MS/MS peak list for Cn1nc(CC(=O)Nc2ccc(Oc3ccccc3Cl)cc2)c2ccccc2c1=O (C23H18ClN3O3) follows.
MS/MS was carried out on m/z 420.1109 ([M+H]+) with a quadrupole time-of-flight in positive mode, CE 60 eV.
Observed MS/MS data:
x = np.array([173.0715, 155.0609, 146.0605, 145.0763, 145.0526, 144.0448, 118.0654, 116.0499])
rel = np.array([49, 50, 100, 15, 37, 18, 14, 21])
CCS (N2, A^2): 201.6
